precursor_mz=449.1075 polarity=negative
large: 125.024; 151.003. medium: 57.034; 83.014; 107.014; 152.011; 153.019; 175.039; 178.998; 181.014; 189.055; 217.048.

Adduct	[M-H]-
Candidate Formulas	C16H21F6N2O4P (+1.0 ppm), C21H22O11 (-3.2 ppm), C17H26N2O8S2 (+3.8 ppm), C16H19N8O6P (-3.9 ppm), C31H15FN2O (-4.6 ppm); 163 CHNOPSFCl formulas within 5 ppm
Formula	C21H22O11
Fragments	153.019 C7H5O4-, 151.003 C7H3O4-, 125.024 C6H5O3-
Rdbe	11
Class	Phenylpropanoids and polyketides > Flavonoids > Flavonoid glycosides
Smiles	Oc1cc(C2Oc3cc(OC4OC(C)C(O)C(O)C4O)cc(O)c3C(=O)C2O)ccc1O
Name	Taxifolin 7-O-rhamnoside
Reported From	Hypericum japonicum
Instrument	Orbitrap ID-X
Collision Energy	NCE 60
